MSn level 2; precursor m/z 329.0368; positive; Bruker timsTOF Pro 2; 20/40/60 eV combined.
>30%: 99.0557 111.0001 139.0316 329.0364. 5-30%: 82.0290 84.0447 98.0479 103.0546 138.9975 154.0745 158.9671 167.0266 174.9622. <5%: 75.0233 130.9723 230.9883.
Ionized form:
[M+H]+
Empirical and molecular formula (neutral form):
C13H13ClN2O4S
Calculate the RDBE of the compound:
8
What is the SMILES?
Cc1cc(NC(=O)C(C)S(=O)(=O)c2ccccc2Cl)on1
